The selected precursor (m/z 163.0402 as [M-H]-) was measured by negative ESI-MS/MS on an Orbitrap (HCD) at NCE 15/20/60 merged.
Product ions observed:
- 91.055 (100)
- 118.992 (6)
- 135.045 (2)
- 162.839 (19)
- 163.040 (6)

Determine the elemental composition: C9H8O3. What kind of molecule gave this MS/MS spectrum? Benzene and substituted derivatives / Phenylpyruvic acid derivatives. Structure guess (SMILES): O=C(O)C(=O)Cc1ccccc1. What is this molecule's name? phenylpyruvic acid. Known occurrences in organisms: Homo sapiens.
